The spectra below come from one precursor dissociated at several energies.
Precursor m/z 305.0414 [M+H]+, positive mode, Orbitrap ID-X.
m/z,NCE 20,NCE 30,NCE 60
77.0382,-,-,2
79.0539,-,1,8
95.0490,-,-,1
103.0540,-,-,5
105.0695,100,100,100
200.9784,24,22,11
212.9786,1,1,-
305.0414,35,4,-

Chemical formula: C14H12N2O2S2. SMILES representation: Cc1ccc(CSc2nc3[nH]c(O)cc(=O)c3s2)cc1.
